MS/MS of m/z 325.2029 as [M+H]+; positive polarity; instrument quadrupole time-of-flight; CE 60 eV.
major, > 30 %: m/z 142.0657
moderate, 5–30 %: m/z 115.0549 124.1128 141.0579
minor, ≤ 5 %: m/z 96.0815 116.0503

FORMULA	C19H24N4O
NAME	1-(1-cyclopropylpiperidin-4-yl)-3-[(quinolin-8-yl)methyl]urea
SMILES	N(C(=O)NCc1cccc2cccnc12)C1CCN(C2CC2)CC1
